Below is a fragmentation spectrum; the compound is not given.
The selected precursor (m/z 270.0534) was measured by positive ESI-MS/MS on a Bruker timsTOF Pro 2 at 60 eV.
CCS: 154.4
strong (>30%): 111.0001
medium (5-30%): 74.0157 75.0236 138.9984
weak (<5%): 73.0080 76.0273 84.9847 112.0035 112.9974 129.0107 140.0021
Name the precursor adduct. [M+H]+. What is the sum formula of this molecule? C12H12ClNO4. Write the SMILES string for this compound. O=C(NC1CCOC1C(=O)O)c1ccccc1Cl. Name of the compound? rac-(2R,3S)-3-(2-chlorobenzamido)oxolane-2-carboxylic acid.
